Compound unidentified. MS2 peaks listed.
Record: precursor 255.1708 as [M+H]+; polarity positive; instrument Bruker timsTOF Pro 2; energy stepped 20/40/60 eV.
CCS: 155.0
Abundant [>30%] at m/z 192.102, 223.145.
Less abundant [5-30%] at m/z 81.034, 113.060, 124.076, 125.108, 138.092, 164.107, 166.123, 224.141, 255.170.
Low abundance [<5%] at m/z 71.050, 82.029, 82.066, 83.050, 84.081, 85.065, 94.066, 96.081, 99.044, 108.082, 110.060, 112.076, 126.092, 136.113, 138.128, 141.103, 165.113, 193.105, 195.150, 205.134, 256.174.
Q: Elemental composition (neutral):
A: C13H22N2O3
Q: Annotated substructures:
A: amide, methoxy, piperidine
Q: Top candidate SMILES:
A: CNC(=O)C1CCCN(C(=O)C2(COC)CC2)C1
Q: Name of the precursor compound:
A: 1-[1-(methoxymethyl)cyclopropanecarbonyl]-N-methylpiperidine-3-carboxamide
